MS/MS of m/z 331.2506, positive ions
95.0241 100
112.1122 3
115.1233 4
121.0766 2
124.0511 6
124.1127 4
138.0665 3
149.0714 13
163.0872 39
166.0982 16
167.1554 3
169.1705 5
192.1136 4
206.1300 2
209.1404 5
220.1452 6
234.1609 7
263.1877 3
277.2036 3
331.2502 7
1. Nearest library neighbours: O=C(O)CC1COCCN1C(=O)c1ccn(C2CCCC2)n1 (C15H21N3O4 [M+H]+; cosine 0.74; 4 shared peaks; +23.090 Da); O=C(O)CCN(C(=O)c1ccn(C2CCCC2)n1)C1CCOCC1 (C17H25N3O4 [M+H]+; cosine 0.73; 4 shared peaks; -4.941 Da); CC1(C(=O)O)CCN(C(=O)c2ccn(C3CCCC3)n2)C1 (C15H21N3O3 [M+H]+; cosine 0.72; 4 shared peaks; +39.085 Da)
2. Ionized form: [M+H]+
3. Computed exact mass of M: 330.2420
4. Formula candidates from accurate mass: C19H30N4O (+4.1 ppm), C16H34N4OS (-6.1 ppm), C18H34O5 (+8.2 ppm), C12H27FN10 (+8.8 ppm); 10 CHNOPSFCl formulas within 10 ppm
5. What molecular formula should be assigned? C19H30N4O
6. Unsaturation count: 7
7. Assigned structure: C1CN(C2CCC2)CC(C)CN1C(=O)c1ccnn1C1CCCC1
8. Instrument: Bruker timsTOF Pro 2
9. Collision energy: 40 eV
10. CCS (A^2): 180.1
